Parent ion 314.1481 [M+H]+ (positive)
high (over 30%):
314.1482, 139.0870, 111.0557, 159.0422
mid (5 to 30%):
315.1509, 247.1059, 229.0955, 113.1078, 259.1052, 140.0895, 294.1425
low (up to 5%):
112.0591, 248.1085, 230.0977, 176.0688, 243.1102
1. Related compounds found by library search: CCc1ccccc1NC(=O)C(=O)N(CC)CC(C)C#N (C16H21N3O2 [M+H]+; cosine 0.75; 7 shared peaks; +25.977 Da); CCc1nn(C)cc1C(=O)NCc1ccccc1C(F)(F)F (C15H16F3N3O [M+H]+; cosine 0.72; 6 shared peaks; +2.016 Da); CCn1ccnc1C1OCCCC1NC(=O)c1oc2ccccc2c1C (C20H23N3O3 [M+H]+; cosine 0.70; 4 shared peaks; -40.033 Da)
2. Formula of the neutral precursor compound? C15H18F3N3O
3. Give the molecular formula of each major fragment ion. 294.1425 C15H18F2N3O+; 259.1052 C12H14F3N2O+; 247.1059 C11H14F3N2O+; 229.0955 C11H12F3N2+; 159.0422 C8H6F3+; 139.0870 C7H11N2O+; 113.1078 C6H13N2+; 111.0557 C5H7N2O+
4. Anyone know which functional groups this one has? nitrile, urea, benzene ring, trifluoromethyl
5. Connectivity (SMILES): FC(F)(F)C(NC(=O)N(CC)CC(C)C#N)c1ccccc1
6. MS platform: Bruker timsTOF Pro 2
7. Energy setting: 20 eV
8. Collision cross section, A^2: 164.3
